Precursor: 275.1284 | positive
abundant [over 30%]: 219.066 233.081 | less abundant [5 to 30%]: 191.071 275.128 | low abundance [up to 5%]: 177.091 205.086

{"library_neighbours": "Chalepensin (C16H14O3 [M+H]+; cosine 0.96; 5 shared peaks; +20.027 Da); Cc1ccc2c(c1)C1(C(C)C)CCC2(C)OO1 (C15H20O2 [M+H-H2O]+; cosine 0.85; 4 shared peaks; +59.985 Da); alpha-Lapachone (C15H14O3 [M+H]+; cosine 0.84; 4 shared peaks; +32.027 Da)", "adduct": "[M+H]+", "formula": "C16H18O4", "fragments": "233.081 C13H13O4+", "class": "Phenylpropanoids and polyketides > Coumarins and derivatives", "np_class": "Shikimates and Phenylpropanoids > Coumarins > Simple coumarins", "smiles": "C=CC(C)(C)c1cc2cc(OC)c(OC)cc2oc1=O", "name": "Rutacultin", "reported_from": "Ruta chalepensis, Helietta apiculata", "instrument": "Orbitrap ID-X", "collision_energy": "NCE 30%"}
